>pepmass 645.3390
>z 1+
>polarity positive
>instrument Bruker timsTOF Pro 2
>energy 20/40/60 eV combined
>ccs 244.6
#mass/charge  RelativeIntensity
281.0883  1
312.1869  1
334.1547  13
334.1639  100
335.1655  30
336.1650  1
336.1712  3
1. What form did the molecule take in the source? [2M+Na]+
2. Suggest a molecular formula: C17H21N5O
3. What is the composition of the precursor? C34H42N10NaO2+
4. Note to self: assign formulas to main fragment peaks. 334.1639 C17H21N5NaO+
